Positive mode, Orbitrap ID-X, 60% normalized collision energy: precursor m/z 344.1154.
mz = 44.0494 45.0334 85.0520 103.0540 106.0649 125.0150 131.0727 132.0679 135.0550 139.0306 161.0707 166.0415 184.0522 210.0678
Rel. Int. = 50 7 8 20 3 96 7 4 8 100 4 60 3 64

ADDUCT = [M+H]+
FORMULA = C18H18ClN3O2
SMILES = O=C(CCc1cccc(Cl)c1)NCCn1cc(-c2ccoc2)cn1
